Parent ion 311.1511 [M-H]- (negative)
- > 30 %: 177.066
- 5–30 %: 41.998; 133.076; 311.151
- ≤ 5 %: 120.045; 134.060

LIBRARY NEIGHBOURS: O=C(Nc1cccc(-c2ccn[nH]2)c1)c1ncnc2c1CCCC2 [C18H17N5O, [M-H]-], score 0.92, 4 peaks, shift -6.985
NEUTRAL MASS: 312.1586
CANDIDATE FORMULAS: C17H20N4O2 (-0.8 ppm), C9H22ClFN8O (-1.7 ppm), C12H21ClN8 (+1.9 ppm), C14H29FO2S2 (-3.0 ppm); 17 CHNOPSFCl formulas within 5 ppm
FORMULA: C17H20N4O2
FRAGMENTS: 177.066 C9H9N2O2-, 133.076 C8H9N2-, 41.998 CNO-
INSTRUMENT: Orbitrap ID-X
COLLISION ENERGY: NCE 30
